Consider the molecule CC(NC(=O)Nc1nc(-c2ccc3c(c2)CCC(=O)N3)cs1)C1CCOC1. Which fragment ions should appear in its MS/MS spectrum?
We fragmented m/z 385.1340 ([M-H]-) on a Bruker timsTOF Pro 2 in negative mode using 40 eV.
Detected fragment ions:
**tall** 217.0443 [C11H9N2OS-]
**medium** 171.0568,184.0636,189.0134,244.0556 [C12H10N3OS-]
**short** 183.0567,190.0335
